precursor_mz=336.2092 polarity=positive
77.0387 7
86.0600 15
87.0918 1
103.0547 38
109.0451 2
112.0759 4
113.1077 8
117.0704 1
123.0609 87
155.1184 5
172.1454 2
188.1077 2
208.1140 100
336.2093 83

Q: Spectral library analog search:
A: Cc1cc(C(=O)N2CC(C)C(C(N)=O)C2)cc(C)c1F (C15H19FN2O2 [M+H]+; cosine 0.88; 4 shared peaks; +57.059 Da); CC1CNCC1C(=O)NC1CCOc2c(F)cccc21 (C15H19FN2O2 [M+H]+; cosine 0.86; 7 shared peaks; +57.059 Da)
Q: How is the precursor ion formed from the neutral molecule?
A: [M+H]+
Q: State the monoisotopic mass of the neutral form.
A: 335.2009
Q: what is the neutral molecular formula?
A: C18H26FN3O2
Q: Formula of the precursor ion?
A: C18H27FN3O2+
Q: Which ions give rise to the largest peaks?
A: 208.1140 C12H15FNO+; 123.0609 C8H8F+; 113.1077 C6H13N2+; 103.0547 C8H7+; 86.0600 C4H8NO+
Q: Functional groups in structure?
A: amide; tertiary amine; benzene ring; piperazine; aryl fluoride
Q: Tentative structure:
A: c1ccc(F)c(C(C)CC(=O)NCCN2CCN(C(C)=O)CC2)c1
Q: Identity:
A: N-[2-(4-acetylpiperazin-1-yl)ethyl]-3-(2-fluorophenyl)butanamide
Q: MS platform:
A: Bruker timsTOF Pro 2
Q: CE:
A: stepped 20/40/60 eV
Q: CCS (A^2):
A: 177.9
